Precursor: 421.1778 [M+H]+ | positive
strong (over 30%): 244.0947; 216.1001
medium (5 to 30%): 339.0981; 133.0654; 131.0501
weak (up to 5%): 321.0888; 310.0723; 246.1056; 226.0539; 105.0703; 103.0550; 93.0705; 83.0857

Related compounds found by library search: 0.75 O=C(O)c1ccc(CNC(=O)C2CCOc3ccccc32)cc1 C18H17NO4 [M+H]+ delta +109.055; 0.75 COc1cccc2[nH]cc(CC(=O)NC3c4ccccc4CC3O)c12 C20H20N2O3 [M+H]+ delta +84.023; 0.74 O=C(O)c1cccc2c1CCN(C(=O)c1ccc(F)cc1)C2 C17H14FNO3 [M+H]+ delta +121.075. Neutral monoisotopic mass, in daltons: 420.1694. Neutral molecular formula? C19H27F3N2O3S. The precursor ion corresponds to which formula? C19H28F3N2O3S+. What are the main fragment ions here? 339.0981 C13H18F3N2O3S+; 244.0947 C12H13F3NO+; 216.1001 C11H13F3N+. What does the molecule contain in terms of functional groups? amide, sulfonamide, benzene ring, trifluoromethyl. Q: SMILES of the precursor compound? CNS(=O)(=O)c1cc(C(=O)N(CCC(F)(F)F)C2CCCCC2)cc(C)c1C. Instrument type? Bruker timsTOF Pro 2. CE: 40 eV. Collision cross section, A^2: 197.1.
